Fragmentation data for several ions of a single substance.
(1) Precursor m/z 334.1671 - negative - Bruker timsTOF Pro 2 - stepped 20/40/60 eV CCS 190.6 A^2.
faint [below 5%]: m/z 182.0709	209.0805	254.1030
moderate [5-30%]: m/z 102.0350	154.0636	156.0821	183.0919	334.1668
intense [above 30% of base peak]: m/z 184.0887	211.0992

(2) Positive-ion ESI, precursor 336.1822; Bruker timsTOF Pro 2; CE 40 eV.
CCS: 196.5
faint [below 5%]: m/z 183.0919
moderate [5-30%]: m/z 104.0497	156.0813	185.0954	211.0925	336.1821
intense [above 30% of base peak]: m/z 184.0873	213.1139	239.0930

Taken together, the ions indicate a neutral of 335.1744 from 334.1671 as [M-H]-, 335.1749 from 336.1822 as [M+H]+.
Q: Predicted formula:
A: C19H21N5O
Q: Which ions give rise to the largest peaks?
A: from the [M+H]+ precursor, 239.0930 C13H11N4O+, 213.1139 C12H13N4+, 184.0873 C11H10N3+, 104.0497 C7H6N+
Q: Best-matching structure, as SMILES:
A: O=C(NC1CC=CCC1)N1CCc2nnc(-c3ccncc3)cc2C1
